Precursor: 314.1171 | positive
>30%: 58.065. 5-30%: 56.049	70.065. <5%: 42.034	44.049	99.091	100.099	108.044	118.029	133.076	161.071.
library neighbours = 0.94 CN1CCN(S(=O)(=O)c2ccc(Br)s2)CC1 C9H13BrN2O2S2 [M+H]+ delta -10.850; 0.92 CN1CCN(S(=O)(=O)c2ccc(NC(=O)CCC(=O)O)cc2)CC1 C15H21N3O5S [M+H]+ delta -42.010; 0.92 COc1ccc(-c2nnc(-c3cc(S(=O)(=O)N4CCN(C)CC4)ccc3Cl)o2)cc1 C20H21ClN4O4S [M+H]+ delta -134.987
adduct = [M+H]+
candidate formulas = C13H19N3O4S (+0.6 ppm), C11H21F2N3OS2 (+1.3 ppm), C12H17FN5O2P (-1.8 ppm), C12H21ClFNO5 (+1.9 ppm), C10H17F2N3O6 (+4.1 ppm); 23 CHNOPSFCl formulas within 5 ppm
formula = C13H19N3O4S
smiles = c1(C(=O)OC)ccc(S(=O)(=O)N2CCN(C)CC2)nc1C
instrument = Orbitrap ID-X
collision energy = NCE 60%
